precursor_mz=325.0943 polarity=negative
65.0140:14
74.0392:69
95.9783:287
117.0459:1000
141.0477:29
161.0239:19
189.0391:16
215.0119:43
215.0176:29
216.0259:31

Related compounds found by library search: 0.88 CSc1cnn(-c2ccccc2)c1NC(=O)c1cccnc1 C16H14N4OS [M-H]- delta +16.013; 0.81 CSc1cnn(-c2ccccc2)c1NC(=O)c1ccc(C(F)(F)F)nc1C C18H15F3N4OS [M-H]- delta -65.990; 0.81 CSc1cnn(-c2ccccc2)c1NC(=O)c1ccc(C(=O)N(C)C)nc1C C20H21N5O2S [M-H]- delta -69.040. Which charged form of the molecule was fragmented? [M-H]-. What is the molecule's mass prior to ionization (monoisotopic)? 326.1013. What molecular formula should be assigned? C14H16F2N4OS. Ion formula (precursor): C14H15F2N4OS-. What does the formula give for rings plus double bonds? 8. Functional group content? urea; thioether; benzene ring; pyrazole. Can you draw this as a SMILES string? CSc1cnn(-c2ccccc2)c1NC(=O)N(C)CC(F)F. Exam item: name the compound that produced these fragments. 3-(2,2-difluoroethyl)-3-methyl-1-[4-(methylsulfanyl)-1-phenyl-1H-pyrazol-5-yl]urea. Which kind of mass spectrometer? Bruker timsTOF Pro 2. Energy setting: 60 eV. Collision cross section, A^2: 169.9.
